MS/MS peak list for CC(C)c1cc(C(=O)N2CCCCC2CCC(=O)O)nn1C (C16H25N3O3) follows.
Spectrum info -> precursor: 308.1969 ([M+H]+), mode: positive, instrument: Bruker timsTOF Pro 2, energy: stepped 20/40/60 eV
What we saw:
high, > 30 % | 151.087
mid, 5–30 % | 108.069, 136.064, 140.108, 308.197
low, ≤ 5 % | 290.187
Ion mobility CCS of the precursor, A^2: 174.6
